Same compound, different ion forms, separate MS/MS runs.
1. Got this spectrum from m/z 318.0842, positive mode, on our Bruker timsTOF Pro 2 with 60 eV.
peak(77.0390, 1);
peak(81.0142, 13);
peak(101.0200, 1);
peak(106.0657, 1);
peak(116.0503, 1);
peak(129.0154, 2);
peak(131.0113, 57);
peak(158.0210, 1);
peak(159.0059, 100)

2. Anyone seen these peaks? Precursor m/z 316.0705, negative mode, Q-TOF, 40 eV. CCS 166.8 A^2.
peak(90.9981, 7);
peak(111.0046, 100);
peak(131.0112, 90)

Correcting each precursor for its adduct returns 317.0769 from 318.0842 as [M+H]+, 317.0778 from 316.0705 as [M-H]-.
Formula	C16H10F3N3O
Fragments	from the [M+H]+ precursor, 159.0059 C7H2F3O+; 131.0113 C6H2F3+
Smiles	c1cccc(-n2nccc2NC(=O)c2c(F)cc(F)cc2F)c1
